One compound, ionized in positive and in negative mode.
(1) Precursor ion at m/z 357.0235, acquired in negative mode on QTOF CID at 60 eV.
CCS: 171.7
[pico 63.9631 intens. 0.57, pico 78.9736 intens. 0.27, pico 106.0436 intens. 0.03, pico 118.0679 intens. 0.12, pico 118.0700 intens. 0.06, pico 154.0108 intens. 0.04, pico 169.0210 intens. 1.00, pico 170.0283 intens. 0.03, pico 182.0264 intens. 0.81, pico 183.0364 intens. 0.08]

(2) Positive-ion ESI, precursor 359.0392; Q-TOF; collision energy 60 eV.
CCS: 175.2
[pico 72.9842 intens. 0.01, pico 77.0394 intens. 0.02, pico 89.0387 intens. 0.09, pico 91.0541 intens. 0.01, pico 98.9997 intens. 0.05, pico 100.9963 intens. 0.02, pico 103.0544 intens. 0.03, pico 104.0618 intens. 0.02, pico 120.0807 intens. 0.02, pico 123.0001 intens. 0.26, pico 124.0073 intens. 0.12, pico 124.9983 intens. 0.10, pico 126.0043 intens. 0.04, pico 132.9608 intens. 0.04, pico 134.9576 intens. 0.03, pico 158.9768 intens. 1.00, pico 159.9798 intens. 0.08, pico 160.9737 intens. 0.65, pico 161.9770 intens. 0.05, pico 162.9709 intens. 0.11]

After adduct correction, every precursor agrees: 358.0308 from 357.0235 as [M-H]-, 358.0319 from 359.0392 as [M+H]+.
Which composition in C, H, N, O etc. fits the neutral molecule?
C15H16Cl2N2O2S
Main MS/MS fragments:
from the [M+H]+ precursor, 158.9768 C7H5Cl2+; 123.0001 C7H4Cl+; 89.0387 C7H5+
Report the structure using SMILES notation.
NS(=O)(=O)c1ccc(CCNCc2c(Cl)cccc2Cl)cc1
